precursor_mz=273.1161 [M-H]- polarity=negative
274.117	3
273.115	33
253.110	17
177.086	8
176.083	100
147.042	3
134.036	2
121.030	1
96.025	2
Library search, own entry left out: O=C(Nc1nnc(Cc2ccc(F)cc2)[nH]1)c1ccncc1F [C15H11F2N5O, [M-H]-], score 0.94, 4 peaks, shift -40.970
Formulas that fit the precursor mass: C6H17ClF2N8 (+0.4 ppm), C14H15FN4O (+1.4 ppm), C13H20ClFN2O (-5.3 ppm); 21 CHNOPSFCl formulas within 10 ppm
Anyone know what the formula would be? C14H15FN4O
Molecular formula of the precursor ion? C14H14FN4O-
Enter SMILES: O=C(Nc1cc(C2CCCC2)[nH]n1)c1ncccc1F
Annotated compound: N-(5-cyclopentyl-1H-pyrazol-3-yl)-3-fluoropyridine-2-carboxamide
Instrument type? Bruker timsTOF Pro 2
Which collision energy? 20/40/60 eV combined
CCS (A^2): 170.5
